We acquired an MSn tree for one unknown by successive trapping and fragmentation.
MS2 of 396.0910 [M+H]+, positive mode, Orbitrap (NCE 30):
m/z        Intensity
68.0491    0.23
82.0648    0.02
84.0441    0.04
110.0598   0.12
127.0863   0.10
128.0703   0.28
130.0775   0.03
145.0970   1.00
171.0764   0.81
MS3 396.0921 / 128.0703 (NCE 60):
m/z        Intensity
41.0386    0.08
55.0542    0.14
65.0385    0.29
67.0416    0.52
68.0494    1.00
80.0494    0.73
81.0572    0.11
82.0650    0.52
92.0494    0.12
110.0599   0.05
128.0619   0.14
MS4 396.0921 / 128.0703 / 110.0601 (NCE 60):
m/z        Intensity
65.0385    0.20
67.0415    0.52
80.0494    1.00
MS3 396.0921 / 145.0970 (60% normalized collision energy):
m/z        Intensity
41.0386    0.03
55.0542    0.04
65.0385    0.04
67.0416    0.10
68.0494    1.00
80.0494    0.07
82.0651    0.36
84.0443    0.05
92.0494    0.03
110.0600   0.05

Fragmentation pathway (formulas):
C17H23BrN3O3+, minus C11H13BrN2O gives C6H10NO2+, minus H2O gives C6H8NO+
C17H23BrN3O3+, minus C11H10BrNO gives C6H13N2O2+
1. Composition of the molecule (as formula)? C17H22BrN3O3
2. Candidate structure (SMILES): NC(=O)CC1CN(C(=O)NCC2(c3cccc(Br)c3)CC2)CC1O
